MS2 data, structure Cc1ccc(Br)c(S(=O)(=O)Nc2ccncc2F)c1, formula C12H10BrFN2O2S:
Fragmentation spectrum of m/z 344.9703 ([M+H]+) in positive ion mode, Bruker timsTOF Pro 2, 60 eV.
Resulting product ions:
85.0330 999
89.0391 630 C7H5+
90.0466 939 C7H6+
93.0451 183 C5H5N2+
97.0329 34
111.0358 50 C5H4FN2+
112.0434 679
142.9497 24
168.9652 394 C7H6Br+
181.0763 31
186.0591 67
201.0835 56
Ion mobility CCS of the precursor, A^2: 165.8
